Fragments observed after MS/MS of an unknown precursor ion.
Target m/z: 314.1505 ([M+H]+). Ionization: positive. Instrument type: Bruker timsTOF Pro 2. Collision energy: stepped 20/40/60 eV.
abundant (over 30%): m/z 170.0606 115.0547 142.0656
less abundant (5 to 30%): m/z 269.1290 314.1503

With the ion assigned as [M+H]+, the free molecule has mass 314.1505 - 1.0073 = 313.1432.
For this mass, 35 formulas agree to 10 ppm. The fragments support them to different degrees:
C9H21ClFN7O2 +0.9 ppm, 54%
C8H21FN7O3P +1.5 ppm, 100%
C17H19N3O3 +1.9 ppm, 100%
C8H24N7O2PS -5.6 ppm, 91%
C10H16FN9O2 +6.8 ppm, 91%
Equal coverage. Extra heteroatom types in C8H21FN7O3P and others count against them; C17H19N3O3 stands (+1.9 ppm, RDBE 10).
Fragment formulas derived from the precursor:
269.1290 C16H17N2O2+, loss of formamide (or NH3 + CO) (CH3NO)
170.0606 C11H8NO+, loss of C6H12N2O2
142.0656 C10H8N+, loss of C7H12N2O3
Proposed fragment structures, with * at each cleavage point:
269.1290 *C1CC(OC)CN1C(=O)c1cccc2ccc(C)nc12
170.0606 *C(=O)c1cccc2ccc(C)nc12
142.0656 *c1cccc2ccc(C)nc12
All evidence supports C17H19N3O3 with the connectivity COC1CC(C(N)=O)N(C(=O)c2cccc3ccc(C)nc23)C1.
